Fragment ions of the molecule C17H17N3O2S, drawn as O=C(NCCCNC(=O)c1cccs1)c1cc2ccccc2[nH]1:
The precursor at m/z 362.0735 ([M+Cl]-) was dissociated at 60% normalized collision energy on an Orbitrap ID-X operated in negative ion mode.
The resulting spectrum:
41.998 : 100 = CNO-; 82.995 : 65 = C4H3S-; 116.050 : 24 = C8H6N-; 159.056 : 2 = C9H7N2O-
171.056 : 2 = C10H7N2O-; 199.087 : 23 = C12H11N2O-; 242.093 : 8 = C13H12N3O2-
